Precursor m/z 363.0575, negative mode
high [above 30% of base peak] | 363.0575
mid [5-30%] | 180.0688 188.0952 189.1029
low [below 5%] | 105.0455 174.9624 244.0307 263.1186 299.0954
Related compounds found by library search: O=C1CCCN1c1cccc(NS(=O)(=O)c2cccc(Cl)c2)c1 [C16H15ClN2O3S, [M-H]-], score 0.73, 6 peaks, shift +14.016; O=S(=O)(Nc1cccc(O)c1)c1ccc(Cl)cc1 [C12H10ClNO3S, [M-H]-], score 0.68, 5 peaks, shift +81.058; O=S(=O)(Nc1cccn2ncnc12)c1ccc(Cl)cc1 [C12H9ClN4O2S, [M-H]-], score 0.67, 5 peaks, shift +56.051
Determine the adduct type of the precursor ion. [M-H]-
Neutral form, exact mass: 364.0648
Which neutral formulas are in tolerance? C17H17ClN2O3S (-0.2 ppm), C16H9FN8S (-2.0 ppm), C18H10ClFN6 (+2.3 ppm); 75 CHNOPSFCl formulas within 5 ppm
Formula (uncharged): C17H17ClN2O3S
For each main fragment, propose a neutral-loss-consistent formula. 244.0307 C12H8N2O2S-, 189.1029 C11H13N2O-, 188.0952 C11H12N2O-, 174.9624 C6H4ClO2S-
Which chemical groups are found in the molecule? lactam, aniline nitrogen, sulfonamide, benzene ring, aryl chloride
Elucidated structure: O=C1CCCCN1c1ccc(NS(=O)(=O)c2ccccc2Cl)cc1
Instrument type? Orbitrap ID-X
Collision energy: NCE 20/60 merged
